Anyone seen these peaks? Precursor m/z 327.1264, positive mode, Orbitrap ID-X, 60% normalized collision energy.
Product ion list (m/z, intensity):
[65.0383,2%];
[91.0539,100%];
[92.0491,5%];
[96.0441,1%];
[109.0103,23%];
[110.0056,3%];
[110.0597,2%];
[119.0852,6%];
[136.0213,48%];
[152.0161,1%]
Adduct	[M+H]+
Neutral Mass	326.1201
Formula	C17H18N4OS
Smiles	CCC(C(=O)NCc1cn(-c2cccs2)nn1)c1ccccc1
